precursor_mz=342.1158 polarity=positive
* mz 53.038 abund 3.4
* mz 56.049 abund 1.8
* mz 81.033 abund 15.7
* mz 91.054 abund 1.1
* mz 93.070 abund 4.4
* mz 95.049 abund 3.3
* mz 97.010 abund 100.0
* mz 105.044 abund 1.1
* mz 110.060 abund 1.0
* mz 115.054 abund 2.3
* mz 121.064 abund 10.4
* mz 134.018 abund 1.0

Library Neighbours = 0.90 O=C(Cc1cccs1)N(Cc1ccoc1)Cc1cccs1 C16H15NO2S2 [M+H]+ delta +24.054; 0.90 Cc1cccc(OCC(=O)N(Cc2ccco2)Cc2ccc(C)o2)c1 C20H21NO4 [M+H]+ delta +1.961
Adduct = [M+H]+
Candidate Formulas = C19H19NO3S (-0.1 ppm), C17H13F2N5O (-0.9 ppm), C14H20ClN5OS (+2.4 ppm), C12H13F6N5 (+3.0 ppm), C16H20FNO4S (-3.5 ppm); 34 CHNOPSFCl formulas within 5 ppm
Formula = C19H19NO3S
Fragments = 121.064 C8H9O+; 97.010 C5H5S+; 81.033 C5H5O+
Groups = amide; benzene ring; furan; thiophene
Smiles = CC(Oc1ccccc1)C(=O)N(Cc1ccoc1)Cc1cccs1
Instrument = Orbitrap ID-X
Collision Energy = NCE 60%
